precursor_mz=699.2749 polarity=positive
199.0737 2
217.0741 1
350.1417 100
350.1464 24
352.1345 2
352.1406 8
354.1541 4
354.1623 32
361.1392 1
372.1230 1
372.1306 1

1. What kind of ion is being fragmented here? [2M+H]+
2. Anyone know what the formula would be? C18H23NO4S
3. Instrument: Bruker timsTOF Pro 2
4. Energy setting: 20 eV
5. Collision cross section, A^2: 260.1
